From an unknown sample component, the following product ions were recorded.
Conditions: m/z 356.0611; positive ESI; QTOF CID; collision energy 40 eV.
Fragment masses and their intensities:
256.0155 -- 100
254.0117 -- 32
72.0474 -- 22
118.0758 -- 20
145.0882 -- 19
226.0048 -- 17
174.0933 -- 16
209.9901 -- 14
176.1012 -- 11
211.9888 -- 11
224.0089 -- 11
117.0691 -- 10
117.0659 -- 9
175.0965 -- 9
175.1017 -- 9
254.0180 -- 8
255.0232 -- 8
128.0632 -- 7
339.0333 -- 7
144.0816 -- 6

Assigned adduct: [M+H]+. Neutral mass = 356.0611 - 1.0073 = 355.0538 Da.
Allowing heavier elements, C14H18BrN3O3 fits at +1.9 ppm (RDBE 7).
MS2 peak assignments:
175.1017 C11H13NO+, loss of C3H6BrN2O2
175.0965 C6H13N3O3+, loss of C8H6Br
174.0933 C11H12NO+, loss of C3H7BrN2O2
117.0691 C9H9+, loss of C5H10BrN3O3
117.0659 C4H9N2O2+, loss of C10H10BrNO
Observed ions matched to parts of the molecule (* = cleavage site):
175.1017 *CN1CCOC(c2cccc(*)c2)C1
175.0965 *OCCN(*)CCC(=O)NC(N)=O
174.0933 *CN1CCOC(c2cccc(*)c2)C1
117.0659 *CCC(=O)NC(N)=O
So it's NC(=O)NC(=O)CCN1CCOC(c2cccc(Br)c2)C1, which fits C14H18BrN3O3.
